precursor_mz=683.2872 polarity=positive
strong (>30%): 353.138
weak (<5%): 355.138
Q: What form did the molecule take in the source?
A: [2M+Na]+
Q: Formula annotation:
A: C20H18N4O
Q: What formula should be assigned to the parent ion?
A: C40H36N8NaO2+
Q: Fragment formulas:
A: 353.138 C20H18N4NaO+
Q: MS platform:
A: Bruker timsTOF Pro 2
Q: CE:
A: 40 eV
Q: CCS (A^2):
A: 251.6
